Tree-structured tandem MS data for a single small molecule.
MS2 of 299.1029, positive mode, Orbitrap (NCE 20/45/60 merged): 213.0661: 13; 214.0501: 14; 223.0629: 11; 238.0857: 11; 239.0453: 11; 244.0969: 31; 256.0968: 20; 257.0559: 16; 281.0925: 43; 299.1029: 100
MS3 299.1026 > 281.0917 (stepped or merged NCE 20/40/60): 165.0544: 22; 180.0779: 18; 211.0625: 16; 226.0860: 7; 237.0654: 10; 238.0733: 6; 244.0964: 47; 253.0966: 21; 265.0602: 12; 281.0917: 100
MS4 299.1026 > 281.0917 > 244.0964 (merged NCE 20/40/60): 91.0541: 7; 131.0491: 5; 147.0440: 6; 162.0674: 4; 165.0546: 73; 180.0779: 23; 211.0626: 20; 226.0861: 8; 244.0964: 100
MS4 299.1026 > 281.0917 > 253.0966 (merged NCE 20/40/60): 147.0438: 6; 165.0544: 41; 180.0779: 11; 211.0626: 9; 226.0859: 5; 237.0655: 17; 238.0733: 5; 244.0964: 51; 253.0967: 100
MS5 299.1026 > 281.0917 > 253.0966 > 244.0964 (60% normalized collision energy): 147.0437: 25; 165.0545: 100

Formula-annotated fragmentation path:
C16H15N2O4+ -(H2O)-> C16H13N2O3+ -(CO)-> C15H13N2O2+
So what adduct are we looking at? [M+H]+
What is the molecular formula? C16H14N2O4
Assigned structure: CC(C)c1ccc2oc3nc(N)c(C(=O)O)cc3c(=O)c2c1
Proper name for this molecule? amlexanox
